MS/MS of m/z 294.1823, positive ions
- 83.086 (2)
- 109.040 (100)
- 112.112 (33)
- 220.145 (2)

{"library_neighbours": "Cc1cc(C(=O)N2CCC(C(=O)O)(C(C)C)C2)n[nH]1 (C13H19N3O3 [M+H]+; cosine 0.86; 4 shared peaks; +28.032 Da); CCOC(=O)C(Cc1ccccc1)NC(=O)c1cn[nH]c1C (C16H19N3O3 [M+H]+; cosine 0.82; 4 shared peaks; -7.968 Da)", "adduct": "[M+H]+", "candidate_formulas": "C12H24FN3O4 (-0.2 ppm), C15H23N3O3 (+3.7 ppm), C10H21F2N7O (-8.7 ppm), C8H20FN9O2 (+9.0 ppm); 14 CHNOPSFCl formulas within 10 ppm", "formula": "C15H23N3O3", "fragments": "112.112 C7H14N+, 109.040 C5H5N2O+", "rdbe": "6", "name": "ethyl 1-(3-methyl-1H-pyrazole-5-carbonyl)-3-(propan-2-yl)pyrrolidine-3-carboxylate", "smiles": "n1[nH]c(C(=O)N2CCC(C(=O)OCC)(C(C)C)C2)cc1C", "instrument": "Bruker timsTOF Pro 2", "collision_energy": "40 eV", "ccs": "170.0"}
